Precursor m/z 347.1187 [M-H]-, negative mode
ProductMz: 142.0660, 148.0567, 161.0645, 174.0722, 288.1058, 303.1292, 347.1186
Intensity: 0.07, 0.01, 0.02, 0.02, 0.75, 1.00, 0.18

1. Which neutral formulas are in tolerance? C16H17F5N2O (-0.4 ppm), C11H23F3N4OS2 (-1.6 ppm), C13H21FN4O4S (-2.2 ppm), C14H22FN2O5P (+2.7 ppm), C21H17FN2O2 (-4.1 ppm); 44 CHNOPSFCl formulas within 5 ppm
2. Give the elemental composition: C21H17FN2O2
3. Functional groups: carboxylic acid; benzene ring; pyridine; indole; aryl fluoride
4. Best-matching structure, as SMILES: Cc1c(Cc2ccc3ccccc3n2)c2cc(F)ccc2n1CC(=O)O
5. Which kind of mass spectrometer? Orbitrap ID-X, MSn scans merged into one pseudo-MS2
6. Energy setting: merged NCE 20/30/40/60
